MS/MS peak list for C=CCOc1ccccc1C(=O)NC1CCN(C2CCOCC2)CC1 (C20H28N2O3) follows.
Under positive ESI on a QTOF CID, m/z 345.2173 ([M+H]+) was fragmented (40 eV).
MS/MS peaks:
Tall [over 30%]: [161.0604	133.0289	124.1125	168.1389	105.0702	133.0653	259.1442	82.0652	115.0546]
Medium [5 to 30%]: [123.1046	122.0966	211.1450]
Collision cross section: 186.5
